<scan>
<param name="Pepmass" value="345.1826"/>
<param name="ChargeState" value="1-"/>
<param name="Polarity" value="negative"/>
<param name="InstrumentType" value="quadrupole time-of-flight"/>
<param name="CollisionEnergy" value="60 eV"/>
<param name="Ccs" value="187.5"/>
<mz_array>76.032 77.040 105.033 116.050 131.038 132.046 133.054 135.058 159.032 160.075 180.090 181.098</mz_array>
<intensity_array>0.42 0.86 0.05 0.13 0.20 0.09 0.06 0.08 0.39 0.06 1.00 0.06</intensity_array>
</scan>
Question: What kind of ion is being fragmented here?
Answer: [M-H]-
Question: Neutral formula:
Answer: C19H26N2O4
Question: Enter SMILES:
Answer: CC(C)N(CC(=O)N1CCCCCC1)C(=O)c1ccc(C(=O)O)cc1
Question: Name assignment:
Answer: 4-{[2-(azepan-1-yl)-2-oxoethyl](propan-2-yl)carbamoyl}benzoic acid
